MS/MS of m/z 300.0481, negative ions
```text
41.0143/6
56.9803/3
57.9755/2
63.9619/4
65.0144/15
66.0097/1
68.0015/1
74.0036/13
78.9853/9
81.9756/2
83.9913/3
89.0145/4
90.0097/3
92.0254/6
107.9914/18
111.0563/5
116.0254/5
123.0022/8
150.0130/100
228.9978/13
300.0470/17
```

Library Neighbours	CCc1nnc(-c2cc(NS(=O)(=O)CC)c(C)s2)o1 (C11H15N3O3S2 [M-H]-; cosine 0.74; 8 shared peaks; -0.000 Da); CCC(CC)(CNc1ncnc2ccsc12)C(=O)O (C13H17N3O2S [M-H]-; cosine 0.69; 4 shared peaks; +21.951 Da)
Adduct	[M-H]-
Formula	C11H15N3O3S2
Groups	sulfonamide; thiophene
Smiles	Cc1sc(-c2nnc(C(C)C)o2)cc1NS(C)(=O)=O
Name	N-{2-METHYL-5-[5-(PROPAN-2-YL)-1,3,4-OXADIAZOL-2-YL]THIOPHEN-3-YL}METHANESULFONAMIDE
Instrument	Orbitrap ID-X, MSn scans merged into one pseudo-MS2
Collision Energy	merged NCE 20/30/40/60
